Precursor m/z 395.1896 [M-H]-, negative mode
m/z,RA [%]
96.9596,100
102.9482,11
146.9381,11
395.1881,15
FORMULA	C21H32O5S
PRECURSOR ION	C21H31O5S-
FRAGMENTS	96.9596 HO4S-
GROUPS	ketone; sulfate ester; steroid-type tetracycle
NAME	pregnenolone sulfate
SMILES	CC(=O)C1CCC2C3CC=C4CC(OS(=O)(=O)O)CCC4(C)C3CCC12C
REPORTED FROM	Homo sapiens
INSTRUMENT	Orbitrap ID-X
COLLISION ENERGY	45% (normalized)
